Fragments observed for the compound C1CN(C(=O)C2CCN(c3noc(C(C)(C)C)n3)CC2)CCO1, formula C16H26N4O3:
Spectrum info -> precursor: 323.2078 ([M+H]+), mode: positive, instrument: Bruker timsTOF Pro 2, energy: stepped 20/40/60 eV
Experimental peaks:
82.0662 (I=6)
88.0764 (I=6)
124.0878 (I=3)
152.0826 (I=4)
154.0983 (I=8)
180.1140 (I=5)
208.1453 (I=100)
236.1402 (I=99)
323.2079 (I=80)
CCS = 182.8
